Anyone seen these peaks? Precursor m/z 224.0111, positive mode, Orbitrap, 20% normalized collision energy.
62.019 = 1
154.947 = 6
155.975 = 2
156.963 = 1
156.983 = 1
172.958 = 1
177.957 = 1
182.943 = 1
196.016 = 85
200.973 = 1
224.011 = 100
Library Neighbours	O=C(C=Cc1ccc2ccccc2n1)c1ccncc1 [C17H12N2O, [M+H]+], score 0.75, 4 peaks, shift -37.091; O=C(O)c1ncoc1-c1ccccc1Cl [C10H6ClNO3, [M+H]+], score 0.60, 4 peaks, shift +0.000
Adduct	[M+H]+
Formula	C10H6ClNO3
Groups	carboxylic acid, benzene ring, pyridine, aryl chloride
Smiles	O=C(O)c1cc(=O)c2ccc(Cl)cc2[nH]1
Name	7-Chlorokynurenic acid
